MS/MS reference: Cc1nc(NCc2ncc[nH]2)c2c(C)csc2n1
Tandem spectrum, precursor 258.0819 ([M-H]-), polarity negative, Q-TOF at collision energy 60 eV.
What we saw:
peak_list <- data.frame(mz = c(178.045, 176.031, 162.012, 146.074, 137.017, 136.010, 135.001, 130.042, 111.014, 110.007, 95.991, 89.015, 65.015),
  RelativeIntensity = c(47, 2, 3, 3, 51, 100, 12, 3, 14, 26, 5, 9, 17),
  assignment = c("C8H8N3S-", "C8H6N3S-", "C7H4N3S-", NA, NA, NA, NA, NA, NA, NA, NA, NA, "C3HN2-"))
